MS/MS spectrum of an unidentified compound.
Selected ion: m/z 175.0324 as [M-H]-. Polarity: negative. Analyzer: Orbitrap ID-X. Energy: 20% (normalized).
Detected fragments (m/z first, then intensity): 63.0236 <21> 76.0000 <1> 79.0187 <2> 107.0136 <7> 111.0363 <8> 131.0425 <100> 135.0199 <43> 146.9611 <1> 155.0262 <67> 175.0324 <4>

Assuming [M-H]-, what neutral mass results? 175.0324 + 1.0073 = 176.0397 Da.
Formula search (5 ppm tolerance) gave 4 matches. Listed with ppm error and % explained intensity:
C6H6F2N2O2 -0.3 ppm, 82%
C11H9Cl +2.3 ppm, 8%
C7H10FO2P -3.2 ppm, 12%
C8H10ClFO -4.2 ppm, 9%
Going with C6H6F2N2O2 here - most fragments fit it, -0.3 ppm off, RDBE 4.
Fragment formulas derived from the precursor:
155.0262 C6H4FN2O2-, loss of hydrogen fluoride (FH)
135.0199 C6H3N2O2-, loss of F2H2
131.0425 C5H5F2N2-, loss of carbon dioxide (CO2)
111.0363 C5H4FN2-, loss of CHFO2
Fragmentation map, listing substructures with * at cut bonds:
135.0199 *C(*)c1n[nH]c(C)c1C(=O)O
131.0425 *c1c(C(F)F)n[nH]c1C
Solution: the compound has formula C6H6F2N2O2 and SMILES Cc1[nH]nc(C(F)F)c1C(=O)O.
